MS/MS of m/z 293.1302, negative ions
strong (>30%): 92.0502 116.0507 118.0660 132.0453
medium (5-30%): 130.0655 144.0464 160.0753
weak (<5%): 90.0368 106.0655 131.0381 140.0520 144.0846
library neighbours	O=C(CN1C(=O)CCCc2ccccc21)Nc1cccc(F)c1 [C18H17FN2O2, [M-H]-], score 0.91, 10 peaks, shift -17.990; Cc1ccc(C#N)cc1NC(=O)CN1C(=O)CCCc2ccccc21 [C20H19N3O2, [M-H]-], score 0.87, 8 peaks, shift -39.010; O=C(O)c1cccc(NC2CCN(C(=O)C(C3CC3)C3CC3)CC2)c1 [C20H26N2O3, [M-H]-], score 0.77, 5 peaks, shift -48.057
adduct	[M-H]-
formula	C18H18N2O2
rdbe	11
groups	amide, lactam, benzene ring
smiles	O=C(CN1C(=O)CCCc2ccccc21)Nc1ccccc1
instrument	Bruker timsTOF Pro 2
collision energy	60 eV
ccs	173.2
